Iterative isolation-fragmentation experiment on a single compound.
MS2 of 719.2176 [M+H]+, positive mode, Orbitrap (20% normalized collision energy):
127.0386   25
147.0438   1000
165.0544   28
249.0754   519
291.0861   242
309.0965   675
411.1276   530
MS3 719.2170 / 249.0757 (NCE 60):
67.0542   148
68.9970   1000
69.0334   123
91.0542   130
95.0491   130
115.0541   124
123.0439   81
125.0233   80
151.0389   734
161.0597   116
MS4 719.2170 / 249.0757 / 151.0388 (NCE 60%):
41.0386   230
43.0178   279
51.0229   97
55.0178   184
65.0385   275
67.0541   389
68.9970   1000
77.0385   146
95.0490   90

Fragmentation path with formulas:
C34H39O17+, minus C21H26O12 gives C13H13O5+, minus C5H6O2 gives C8H7O3+
Give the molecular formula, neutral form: C34H38O17
Assigned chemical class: Organic oxygen compounds / Organooxygen compounds
Predicted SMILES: COc1cc(-c2c(C)cc(OC3OC(CO)C(O)C(O)C3O)cc2OC2OC(CO)C(O)C(O)C2OC(=O)C=Cc2ccc(O)cc2)oc(=O)c1
Any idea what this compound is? Aloenin B
